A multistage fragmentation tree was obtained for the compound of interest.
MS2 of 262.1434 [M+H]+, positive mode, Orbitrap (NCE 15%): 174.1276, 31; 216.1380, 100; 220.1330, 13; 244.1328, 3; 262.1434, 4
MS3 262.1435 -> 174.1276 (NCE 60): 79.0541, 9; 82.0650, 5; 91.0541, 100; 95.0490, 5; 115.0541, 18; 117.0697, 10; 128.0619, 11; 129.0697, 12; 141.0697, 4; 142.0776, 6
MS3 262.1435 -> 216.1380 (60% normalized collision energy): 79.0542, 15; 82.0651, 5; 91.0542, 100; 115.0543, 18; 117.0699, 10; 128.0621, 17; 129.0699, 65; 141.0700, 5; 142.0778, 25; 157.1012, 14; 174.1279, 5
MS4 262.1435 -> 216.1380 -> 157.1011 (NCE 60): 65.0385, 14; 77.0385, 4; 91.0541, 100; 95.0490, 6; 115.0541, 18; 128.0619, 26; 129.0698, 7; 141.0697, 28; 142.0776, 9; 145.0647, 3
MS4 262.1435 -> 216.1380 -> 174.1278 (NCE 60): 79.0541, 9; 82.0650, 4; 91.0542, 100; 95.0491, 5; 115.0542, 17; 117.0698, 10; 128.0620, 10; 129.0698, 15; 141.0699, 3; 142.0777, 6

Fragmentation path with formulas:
C15H20NO3+ -(C3H4O3)-> C12H16N+
C15H20NO3+ -(CH2O2)-> C14H18NO+ -(C2H5NO)-> C12H13+
C15H20NO3+ -(CH2O2)-> C14H18NO+ -(C2H2O)-> C12H16N+
Assigned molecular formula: C15H19NO3
Inferred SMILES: O=C(O)C1(NC(C)=O)CCC(c2ccccc2)CC1
